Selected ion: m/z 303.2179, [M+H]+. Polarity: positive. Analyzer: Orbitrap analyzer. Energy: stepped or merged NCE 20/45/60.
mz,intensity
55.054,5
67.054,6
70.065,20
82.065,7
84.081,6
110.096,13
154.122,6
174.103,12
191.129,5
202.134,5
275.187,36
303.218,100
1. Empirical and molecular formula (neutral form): C17H26N4O
2. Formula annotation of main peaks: 275.187 C15H23N4O+, 174.103 C10H12N3+, 154.122 C9H16NO+, 110.096 C7H12N+, 84.081 C5H10N+, 82.065 C5H8N+, 70.065 C4H8N+, 67.054 C5H7+
3. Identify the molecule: 6-cyclobutyl-N-[1-(oxan-4-yl)pyrrolidin-3-yl]pyrimidin-4-amine
4. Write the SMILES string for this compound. c1nc(NC2CCN(C3CCOCC3)C2)cc(C2CCC2)n1
